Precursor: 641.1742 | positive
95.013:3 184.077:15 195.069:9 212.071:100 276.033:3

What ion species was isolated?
[2M+H]+
Top-ranked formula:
C15H16N2O4S
Q: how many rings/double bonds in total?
9
SMILES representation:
CCNS(=O)(=O)c1ccc2c(c1)N(C(=O)c1ccoc1)CC2
What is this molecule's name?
N-ethyl-1-(furan-3-carbonyl)-2,3-dihydro-1H-indole-6-sulfonamide
Which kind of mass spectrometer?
Bruker timsTOF Pro 2
Which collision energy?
60 eV
Collision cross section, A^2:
235.3
